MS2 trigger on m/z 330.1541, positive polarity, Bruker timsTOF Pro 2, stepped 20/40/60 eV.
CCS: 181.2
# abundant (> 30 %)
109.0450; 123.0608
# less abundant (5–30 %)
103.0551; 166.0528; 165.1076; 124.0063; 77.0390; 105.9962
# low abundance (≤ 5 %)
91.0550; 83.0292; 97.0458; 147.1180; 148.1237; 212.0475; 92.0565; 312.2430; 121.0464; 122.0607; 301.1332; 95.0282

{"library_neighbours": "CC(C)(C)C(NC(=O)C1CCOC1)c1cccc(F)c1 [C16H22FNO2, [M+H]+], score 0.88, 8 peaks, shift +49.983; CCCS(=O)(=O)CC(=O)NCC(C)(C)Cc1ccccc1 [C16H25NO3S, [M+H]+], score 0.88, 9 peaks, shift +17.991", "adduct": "[M+H]+", "formula": "C16H24FNO3S", "fragments": "166.0528 C5H12NO3S+; 165.1076 C11H14F+; 124.0063 C2H6NO3S+; 109.0450 C7H6F+; 77.0390 C6H5+", "diagnostic_ions": "109.0450 = fluorobenzyl, 77.0390 = phenyl", "smiles": "CC(C)S(=O)(=O)CC(=O)NC(c1cccc(F)c1)C(C)(C)C"}
